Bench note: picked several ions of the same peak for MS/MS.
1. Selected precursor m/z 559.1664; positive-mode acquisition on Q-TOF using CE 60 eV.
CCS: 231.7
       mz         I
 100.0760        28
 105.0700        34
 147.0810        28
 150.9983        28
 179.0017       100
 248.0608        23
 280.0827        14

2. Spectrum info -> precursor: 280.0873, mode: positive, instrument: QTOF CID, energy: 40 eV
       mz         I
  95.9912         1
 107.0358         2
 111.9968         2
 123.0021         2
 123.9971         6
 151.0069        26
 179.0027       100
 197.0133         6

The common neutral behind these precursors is 279.0796 from 559.1664 as [2M+H]+, 279.0800 from 280.0873 as [M+H]+.
formula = C11H13N5O2S
fragments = from the [2M+H]+ precursor, 248.0608 C10H10N5OS+, 179.0017 C6H3N4OS+, 100.0760 C5H10NO+
smiles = COC1CCN(C(=O)c2csc(-c3nnc[nH]3)n2)C1
